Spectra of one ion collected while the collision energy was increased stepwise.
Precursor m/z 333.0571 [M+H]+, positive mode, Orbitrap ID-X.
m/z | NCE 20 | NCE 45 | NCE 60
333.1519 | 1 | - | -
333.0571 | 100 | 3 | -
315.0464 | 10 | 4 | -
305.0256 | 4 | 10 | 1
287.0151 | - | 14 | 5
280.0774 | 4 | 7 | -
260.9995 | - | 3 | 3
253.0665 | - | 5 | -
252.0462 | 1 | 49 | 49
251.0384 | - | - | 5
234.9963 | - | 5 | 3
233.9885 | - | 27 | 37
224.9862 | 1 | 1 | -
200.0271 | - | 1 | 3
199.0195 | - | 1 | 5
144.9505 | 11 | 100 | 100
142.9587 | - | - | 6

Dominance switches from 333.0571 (C15H14ClN4OS+) to 144.9505 (C5H2ClOS+) across the collision energy range.
Question: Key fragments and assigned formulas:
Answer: 287.0151 C13H8ClN4S+; 144.9505 C5H2ClOS+
Question: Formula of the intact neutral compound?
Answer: C15H13ClN4OS
Question: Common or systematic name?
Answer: 5-CHLORO-N-{3-CYCLOBUTYL-[1,2,4]TRIAZOLO[4,3-A]PYRIDIN-8-YL}THIOPHENE-2-CARBOXAMIDE
Question: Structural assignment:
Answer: n12cccc(NC(=O)c3ccc(Cl)s3)c1nnc2C1CCC1
